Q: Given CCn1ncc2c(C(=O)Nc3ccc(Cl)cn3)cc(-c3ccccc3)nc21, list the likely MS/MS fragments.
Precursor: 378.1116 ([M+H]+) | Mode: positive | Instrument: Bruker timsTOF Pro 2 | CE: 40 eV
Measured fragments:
111.9952 (int. 0.26)(C5H3ClN+)  196.0880 (int. 0.05)  222.1034 (int. 1.00)(C14H12N3+)  250.0979 (int. 0.17)(C15H12N3O+)  332.0698 (int. 0.11)(C18H11ClN5+)  360.1010 (int. 0.23)(C20H15ClN5+)
